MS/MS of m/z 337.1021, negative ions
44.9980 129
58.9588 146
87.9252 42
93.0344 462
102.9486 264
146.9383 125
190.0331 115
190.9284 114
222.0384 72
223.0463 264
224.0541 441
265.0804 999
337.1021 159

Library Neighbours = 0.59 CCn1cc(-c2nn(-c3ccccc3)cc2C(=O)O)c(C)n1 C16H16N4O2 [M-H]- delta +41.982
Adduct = [M-H]-
Candidate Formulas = C19H18N2O2S (+1.4 ppm), C11H14N8O5 (+2.0 ppm), C12H22ClF3O5 (-4.2 ppm); 40 CHNOPSFCl formulas within 5 ppm
Formula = C19H18N2O2S
Smiles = c1cc(NC(=O)C(C)Oc2ccccc2)ccc1-c1csc(C)n1
Instrument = Orbitrap ID-X, MSn scans merged into one pseudo-MS2
Collision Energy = merged NCE 20/30/40/60
